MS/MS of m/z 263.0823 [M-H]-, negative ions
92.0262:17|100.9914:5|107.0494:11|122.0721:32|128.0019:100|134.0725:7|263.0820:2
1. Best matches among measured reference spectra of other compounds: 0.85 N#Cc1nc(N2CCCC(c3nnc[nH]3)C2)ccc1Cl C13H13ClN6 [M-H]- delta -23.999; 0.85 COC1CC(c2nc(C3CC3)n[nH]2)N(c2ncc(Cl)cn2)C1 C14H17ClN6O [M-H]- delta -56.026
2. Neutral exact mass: 264.0890
3. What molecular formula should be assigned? C11H13ClN6
4. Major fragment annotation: 128.0019 C4H3ClN3-; 122.0721 C6H8N3-; 92.0262 C4H2N3-
5. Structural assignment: Clc1cnc(N2CCC(c3nnc[nH]3)CC2)nc1
6. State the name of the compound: 5-chloro-2-[4-(4H-1,2,4-triazol-3-yl)piperidin-1-yl]pyrimidine
7. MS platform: Bruker timsTOF Pro 2
8. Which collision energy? 40 eV
9. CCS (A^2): 162.3
